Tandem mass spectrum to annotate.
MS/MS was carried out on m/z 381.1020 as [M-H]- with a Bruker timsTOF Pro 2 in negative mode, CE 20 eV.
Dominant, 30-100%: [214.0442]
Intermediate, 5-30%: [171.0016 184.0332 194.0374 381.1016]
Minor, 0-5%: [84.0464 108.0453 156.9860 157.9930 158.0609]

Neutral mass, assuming [M-H]-: 381.1020 + 1.0073 = 382.1093 Da.
Of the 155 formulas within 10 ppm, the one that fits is C18H20ClFN2O4 (-0.7 ppm, RDBE 9).
The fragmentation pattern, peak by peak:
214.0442 C10H10ClFNO-, loss of C8H9NO3
194.0374 C10H9ClNO-, loss of C8H10FNO3
184.0332 C9H8ClFN-, loss of C9H11NO4
171.0016 C8H5ClFO-, loss of C10H14N2O3
156.9860 C7H3ClFO-, loss of C11H16N2O3
Substructure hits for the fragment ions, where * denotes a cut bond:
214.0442 *N1CCOC(c2ccc(F)c(Cl)c2)C1
194.0374 *c1ccc(C2CN(*)CCO2)cc1Cl
156.9860 *OC(*)c1ccc(F)c(Cl)c1
Pretty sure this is 2-(3-chloro-4-fluorophenyl)-N-[1-(furan-2-yl)-2-methoxyethyl]morpholine-4-carboxamide, C18H20ClFN2O4, SMILES C1COC(c2ccc(F)c(Cl)c2)CN1C(=O)NC(COC)c1ccco1.
